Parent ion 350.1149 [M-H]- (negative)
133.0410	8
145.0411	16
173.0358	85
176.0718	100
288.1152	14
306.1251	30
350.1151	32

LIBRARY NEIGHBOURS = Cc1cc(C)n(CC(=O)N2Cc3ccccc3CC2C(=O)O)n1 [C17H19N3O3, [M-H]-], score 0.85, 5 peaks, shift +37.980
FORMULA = C19H17N3O4
NEUTRAL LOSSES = CO2 (carbon dioxide) to 306.1251
SMILES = O=C(O)C1Cc2ccccc2CN1C(=O)Cn1c(=O)[nH]c2ccccc21
INSTRUMENT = Bruker timsTOF Pro 2
COLLISION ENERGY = 20 eV
CCS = 183.8
